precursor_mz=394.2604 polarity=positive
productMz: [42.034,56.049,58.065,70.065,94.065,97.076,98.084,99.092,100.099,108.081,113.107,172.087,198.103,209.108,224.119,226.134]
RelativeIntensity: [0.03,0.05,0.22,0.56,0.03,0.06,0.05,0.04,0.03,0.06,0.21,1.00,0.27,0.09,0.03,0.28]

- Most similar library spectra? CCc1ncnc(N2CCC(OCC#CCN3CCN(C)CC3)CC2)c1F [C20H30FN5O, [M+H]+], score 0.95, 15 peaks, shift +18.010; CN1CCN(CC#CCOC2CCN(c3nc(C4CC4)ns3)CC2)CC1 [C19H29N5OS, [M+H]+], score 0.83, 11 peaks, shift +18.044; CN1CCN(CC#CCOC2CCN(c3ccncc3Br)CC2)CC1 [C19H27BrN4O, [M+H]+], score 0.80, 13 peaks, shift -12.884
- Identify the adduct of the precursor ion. [M+H]+
- Empirical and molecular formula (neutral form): C23H31N5O
- Detected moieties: tertiary amine; nitrile; pyridine; piperidine; piperazine; alkyne
- Which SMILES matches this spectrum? CN1CCN(CC#CCOC2CCN(c3nc4c(cc3C#N)CCC4)CC2)CC1
- Which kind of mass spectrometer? Orbitrap ID-X
- CE: NCE 60
